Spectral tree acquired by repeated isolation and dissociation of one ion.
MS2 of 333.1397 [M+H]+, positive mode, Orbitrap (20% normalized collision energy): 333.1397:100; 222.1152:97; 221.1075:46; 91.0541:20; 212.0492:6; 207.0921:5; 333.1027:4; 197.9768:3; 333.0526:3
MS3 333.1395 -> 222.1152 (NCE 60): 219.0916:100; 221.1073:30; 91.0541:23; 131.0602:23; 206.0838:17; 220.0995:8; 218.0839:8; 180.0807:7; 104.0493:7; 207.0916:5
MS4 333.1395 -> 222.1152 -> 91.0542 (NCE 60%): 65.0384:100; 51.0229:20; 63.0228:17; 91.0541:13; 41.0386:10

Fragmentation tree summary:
C21H18FN2O+ -(C6H4FO)-> C15H14N2+ -(C8H7N2)-> C7H7+
FORMULA	C21H17FN2O
SMILES	Fc1ccc(OCc2nc3ccccc3n2Cc2ccccc2)cc1
